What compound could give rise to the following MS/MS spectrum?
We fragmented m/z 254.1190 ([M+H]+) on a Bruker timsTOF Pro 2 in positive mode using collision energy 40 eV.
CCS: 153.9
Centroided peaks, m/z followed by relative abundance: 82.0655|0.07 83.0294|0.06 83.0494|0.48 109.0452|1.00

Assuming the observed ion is [M+H]+, M is 254.1190 - 1.0073 = 253.1117 Da.
15 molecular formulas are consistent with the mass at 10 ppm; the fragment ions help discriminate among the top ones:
C13H16FNO3 +1.2 ppm, 100%
C6H13F2N7O2 +7.3 ppm, 100%
C11H13F2N5 -8.6 ppm, 100%
Tie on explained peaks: C13H16FNO3 vs C11H13F2N5. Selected C13H16FNO3 at +1.2 ppm, RDBE 6.
Fragment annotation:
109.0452 C7H6F+, loss of C6H11NO3; fluorobenzyl
83.0494 C5H7O+, loss of C8H10FNO2
82.0655 C5H8N+, loss of C8H9FO3
Which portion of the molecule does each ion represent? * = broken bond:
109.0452 *Cc1ccccc1F
83.0494 *CC1(*)CCOC1
The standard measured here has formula C13H16FNO3 and structure O=C(Cc1ccccc1F)NCC1(O)CCOC1.
